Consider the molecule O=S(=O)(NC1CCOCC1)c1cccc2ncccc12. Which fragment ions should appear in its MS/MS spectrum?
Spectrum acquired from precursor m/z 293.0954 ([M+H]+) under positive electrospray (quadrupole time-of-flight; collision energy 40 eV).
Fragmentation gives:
100.076:2[C5H10NO+] 117.058:2 128.050:5[C9H6N+] 129.058:100[C9H7N+] 145.053:6 146.060:11 194.028:3[C9H8NO2S+] 209.039:100[C9H9N2O2S+] 211.035:6[C12H7N2S+] 221.038:7[C10H9N2O2S+] 293.095:5[C14H17N2O3S+]
Ion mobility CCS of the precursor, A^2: 169.2
